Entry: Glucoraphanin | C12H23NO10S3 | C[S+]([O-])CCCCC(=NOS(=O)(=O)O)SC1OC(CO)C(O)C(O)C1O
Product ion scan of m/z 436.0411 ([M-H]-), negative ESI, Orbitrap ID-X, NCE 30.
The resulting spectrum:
> 74.9908; 18 C2H3OS-
> 79.9572; 8 O3S-
> 95.9522; 30 O4S-
> 96.9600; 100 HO4S-
> 178.0178; 29 C5H8NO4S-
> 194.0310; 3
> 195.0329; 4 C6H11O5S-
> 259.0121; 5
> 274.9897; 3
> 372.0417; 34 C11H18NO9S2-
> 421.0162; 5 C11H19NO10S3-
> 436.0398; 22 C12H22NO10S3-
